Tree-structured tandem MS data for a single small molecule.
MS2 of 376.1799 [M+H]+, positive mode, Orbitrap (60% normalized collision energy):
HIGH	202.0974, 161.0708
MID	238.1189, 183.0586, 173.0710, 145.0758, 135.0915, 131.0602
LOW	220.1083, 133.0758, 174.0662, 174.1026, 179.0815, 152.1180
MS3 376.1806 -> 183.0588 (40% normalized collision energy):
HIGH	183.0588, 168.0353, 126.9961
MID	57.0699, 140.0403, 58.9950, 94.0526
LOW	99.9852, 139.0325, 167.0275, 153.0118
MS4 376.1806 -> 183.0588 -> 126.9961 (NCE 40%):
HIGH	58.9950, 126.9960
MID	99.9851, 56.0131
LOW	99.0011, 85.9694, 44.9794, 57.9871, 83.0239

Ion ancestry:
C18H26N5O2S+ -(C10H15N3O)-> C8H11N2OS+ -(C4H8)-> C4H3N2OS+
Formula	C18H25N5O2S
Smiles	C(C)(C)(C)c1cnc(NC(=O)c2cnn3c2CC(CNC(C)=O)CC3)s1
